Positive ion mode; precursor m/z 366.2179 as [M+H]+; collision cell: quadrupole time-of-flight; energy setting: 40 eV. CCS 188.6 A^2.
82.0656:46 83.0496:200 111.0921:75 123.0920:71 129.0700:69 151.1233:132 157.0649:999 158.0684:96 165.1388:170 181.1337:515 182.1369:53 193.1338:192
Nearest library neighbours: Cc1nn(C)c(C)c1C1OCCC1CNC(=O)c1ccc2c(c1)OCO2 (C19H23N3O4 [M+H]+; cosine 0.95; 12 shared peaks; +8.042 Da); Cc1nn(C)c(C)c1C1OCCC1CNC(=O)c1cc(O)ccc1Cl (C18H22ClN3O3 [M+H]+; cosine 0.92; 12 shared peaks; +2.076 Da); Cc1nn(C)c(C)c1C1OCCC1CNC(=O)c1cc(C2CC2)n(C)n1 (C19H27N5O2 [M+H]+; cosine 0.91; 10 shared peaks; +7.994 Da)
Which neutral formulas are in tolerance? C22H27N3O2 (+0.8 ppm), C15H27N9S (-1.1 ppm), C16H29F2N3O4 (-5.4 ppm); 33 CHNOPSFCl formulas within 10 ppm
What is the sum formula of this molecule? C22H27N3O2
Formula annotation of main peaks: 193.1338 C11H17N2O+, 181.1337 C10H17N2O+, 165.1388 C10H17N2+, 157.0649 C11H9O+, 83.0496 C5H7O+
Which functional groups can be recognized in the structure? amide; benzene ring; pyrazole
Proposed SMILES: Cc1nn(C)c(C)c1C1OCCC1CNC(=O)c1ccc2c(c1)CCC=C2
